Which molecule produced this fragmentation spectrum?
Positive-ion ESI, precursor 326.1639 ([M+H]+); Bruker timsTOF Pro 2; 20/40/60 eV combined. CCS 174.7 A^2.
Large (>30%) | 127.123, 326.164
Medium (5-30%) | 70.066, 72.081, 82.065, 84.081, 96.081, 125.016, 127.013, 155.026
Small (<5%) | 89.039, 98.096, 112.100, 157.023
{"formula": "C16H24ClN3O2", "smiles": "COc1ccc(Cl)cc1CNC(=O)CN1CCCN(C)CC1"}
